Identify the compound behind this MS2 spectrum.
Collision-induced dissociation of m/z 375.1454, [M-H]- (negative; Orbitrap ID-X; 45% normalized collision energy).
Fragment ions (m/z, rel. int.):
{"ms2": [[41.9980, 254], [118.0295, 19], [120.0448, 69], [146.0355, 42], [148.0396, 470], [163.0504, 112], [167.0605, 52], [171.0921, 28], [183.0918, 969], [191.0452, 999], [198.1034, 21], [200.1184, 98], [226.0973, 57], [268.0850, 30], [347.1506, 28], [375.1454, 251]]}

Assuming [M-H]-, what neutral mass results? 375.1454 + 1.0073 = 376.1527 Da.
54 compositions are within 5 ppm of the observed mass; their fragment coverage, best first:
C11H18F2N10O3 -1.2 ppm, 100%
C21H20N4O3 -2.3 ppm, 100%
C16H21ClN8O 0.0 ppm, 99%
C15H21N8O2P +0.4 ppm, 98%
Result: C21H20N4O3 (-2.3 ppm, RDBE 14). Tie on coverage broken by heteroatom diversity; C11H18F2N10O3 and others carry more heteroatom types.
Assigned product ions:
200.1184 C12H14N3-, loss of C9H5NO3
191.0452 C9H7N2O3-, loss of C12H12N2
183.0918 C12H11N2-, loss of C9H8N2O3
163.0504 C8H7N2O2-, loss of C13H12N2O
148.0396 C8H6NO2-, loss of C13H13N3O
120.0448 C7H6NO-, loss of C14H13N3O2
41.9980 CNO-, loss of C20H19N3O2; cyanate
Likely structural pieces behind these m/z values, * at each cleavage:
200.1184 *N1CCCCC1c1nc2ccccc2[nH]1
191.0452 *N(*)C(=O)c1ccc2c(c1)NC(=O)CO2
183.0918 *CCCCC(*)c1nc2ccccc2[nH]1
148.0396 *c1ccc2c(c1)NC(=O)CO2
Record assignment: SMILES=O=C1COc2ccc(C(=O)N3CCCCC3c3nc4ccccc4[nH]3)cc2N1; formula=C21H20N4O3
